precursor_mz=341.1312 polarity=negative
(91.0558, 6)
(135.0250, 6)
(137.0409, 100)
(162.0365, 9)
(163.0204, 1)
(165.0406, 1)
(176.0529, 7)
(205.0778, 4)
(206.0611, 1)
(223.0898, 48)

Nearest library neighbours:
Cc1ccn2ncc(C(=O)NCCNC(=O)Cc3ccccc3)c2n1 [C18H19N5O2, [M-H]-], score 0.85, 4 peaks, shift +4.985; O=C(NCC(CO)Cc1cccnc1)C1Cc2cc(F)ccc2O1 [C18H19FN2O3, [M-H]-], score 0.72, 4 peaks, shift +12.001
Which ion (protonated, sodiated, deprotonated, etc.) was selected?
[M-H]-
Determine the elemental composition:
C19H19FN2O3
Top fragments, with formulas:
223.0898 C11H12FN2O2-, 176.0529 C10H7FNO-, 162.0365 C9H5FNO-, 137.0409 C8H6FO-, 135.0250 C8H4FO-
Which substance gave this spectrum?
N-{2-[(5-fluoro-2,3-dihydro-1-benzofuran-2-yl)formamido]ethyl}-2-phenylacetamide
Give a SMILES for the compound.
O=C(Cc1ccccc1)NCCNC(=O)C1Cc2cc(F)ccc2O1
Instrument:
Bruker timsTOF Pro 2
Which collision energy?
40 eV
CCS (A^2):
182.8
